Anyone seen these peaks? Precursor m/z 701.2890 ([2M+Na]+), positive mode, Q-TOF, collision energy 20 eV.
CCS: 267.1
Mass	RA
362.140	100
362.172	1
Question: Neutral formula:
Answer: C18H18FN5O
Question: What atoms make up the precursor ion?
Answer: C36H36F2N10NaO2+
